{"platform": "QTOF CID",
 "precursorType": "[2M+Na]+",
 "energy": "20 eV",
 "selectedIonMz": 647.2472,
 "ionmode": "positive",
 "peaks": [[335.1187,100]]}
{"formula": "C15H18F2N2O3", "precursor_ion": "C30H36F4N4NaO6+", "rdbe": "7"}
